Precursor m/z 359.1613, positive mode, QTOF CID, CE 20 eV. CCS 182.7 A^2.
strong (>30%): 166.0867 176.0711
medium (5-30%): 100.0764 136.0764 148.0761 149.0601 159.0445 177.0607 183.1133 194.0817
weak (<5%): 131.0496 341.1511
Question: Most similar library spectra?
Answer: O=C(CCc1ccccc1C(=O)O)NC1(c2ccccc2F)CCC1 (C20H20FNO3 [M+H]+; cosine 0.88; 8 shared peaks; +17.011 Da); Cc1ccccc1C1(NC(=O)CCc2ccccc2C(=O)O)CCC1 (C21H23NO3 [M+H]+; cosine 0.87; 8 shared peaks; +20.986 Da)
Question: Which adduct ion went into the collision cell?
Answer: [M+H]+
Question: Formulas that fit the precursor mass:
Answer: C22H21F3O (-1.2 ppm), C19H22N2O5 (+3.2 ppm), C11H25Cl2FN8 (-6.4 ppm), C14H20F2N6O3 (-6.9 ppm); 70 CHNOPSFCl formulas within 10 ppm
Question: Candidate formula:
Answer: C19H22N2O5
Question: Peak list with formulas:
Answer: 176.0711 C10H10NO2+, 166.0867 C9H12NO2+, 159.0445 C10H7O2+
Question: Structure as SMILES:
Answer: Cc1cc(C2(NC(=O)CCc3ccccc3C(=O)O)CCOCC2)on1
Question: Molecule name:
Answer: 2-(2-{[4-(3-methyl-1,2-oxazol-5-yl)oxan-4-yl]carbamoyl}ethyl)benzoic acid
